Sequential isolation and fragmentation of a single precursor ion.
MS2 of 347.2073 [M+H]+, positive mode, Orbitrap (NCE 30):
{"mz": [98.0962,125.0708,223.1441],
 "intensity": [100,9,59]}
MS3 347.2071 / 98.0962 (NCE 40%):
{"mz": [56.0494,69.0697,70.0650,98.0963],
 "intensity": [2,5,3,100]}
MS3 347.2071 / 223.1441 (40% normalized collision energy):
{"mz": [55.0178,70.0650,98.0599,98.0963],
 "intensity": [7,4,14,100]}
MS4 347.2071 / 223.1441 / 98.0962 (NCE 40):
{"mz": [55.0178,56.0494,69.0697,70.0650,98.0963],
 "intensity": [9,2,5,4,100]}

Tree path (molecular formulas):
C18H27N4O3+, minus C12H15N3O3 gives C6H12N+
C18H27N4O3+, minus C6H8N2O gives C12H19N2O2+, minus C6H7NO2 gives C6H12N+
Q: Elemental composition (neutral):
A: C18H26N4O3
Q: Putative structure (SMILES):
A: Cc1ncnc(OCC2CCN(C(=O)C3CCC(=O)NC3)CC2)c1C
